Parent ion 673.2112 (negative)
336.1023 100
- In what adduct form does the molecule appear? [2M-H]-
- What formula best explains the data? C15H19N3O4S
- Fragmentation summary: 336.1023 C15H18N3O4S-
- Instrument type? Bruker timsTOF Pro 2
- CE: 20 eV
- Collision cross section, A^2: 255.9
